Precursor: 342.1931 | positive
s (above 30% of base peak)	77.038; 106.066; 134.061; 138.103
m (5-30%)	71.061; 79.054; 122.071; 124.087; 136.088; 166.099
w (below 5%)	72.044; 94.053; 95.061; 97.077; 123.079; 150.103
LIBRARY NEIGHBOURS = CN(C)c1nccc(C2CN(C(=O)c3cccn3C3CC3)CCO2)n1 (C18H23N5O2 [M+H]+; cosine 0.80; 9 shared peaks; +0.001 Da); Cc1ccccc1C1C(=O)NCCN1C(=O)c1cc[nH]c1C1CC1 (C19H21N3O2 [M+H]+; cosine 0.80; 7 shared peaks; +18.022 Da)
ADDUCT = [M+H]+
CANDIDATE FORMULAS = C18H23N5O2 (+1.9 ppm), C17H27NO6 (+5.8 ppm), C16H33Cl2NO2 (-8.8 ppm); 33 CHNOPSFCl formulas within 10 ppm
FORMULA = C18H23N5O2
FRAGMENTS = 138.103 C7H12N3+; 134.061 C8H8NO+; 106.066 C7H8N+
SMILES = Cc1ccc(CC(=O)N2CCOC(c3ccnc(N(C)C)n3)C2)cn1
NAME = 1-{2-[2-(dimethylamino)pyrimidin-4-yl]morpholin-4-yl}-2-(6-methylpyridin-3-yl)ethan-1-one
INSTRUMENT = Bruker timsTOF Pro 2
COLLISION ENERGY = 60 eV
CCS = 170.7
